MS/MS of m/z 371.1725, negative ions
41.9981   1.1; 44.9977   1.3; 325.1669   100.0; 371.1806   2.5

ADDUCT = [M+HCOO]-
FORMULA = C18H22N4O2
SMILES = CC(C)n1nccc1C(=O)NC1CCC(=O)NC1c1ccccc1
INSTRUMENT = Orbitrap ID-X
COLLISION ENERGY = 20% (normalized)
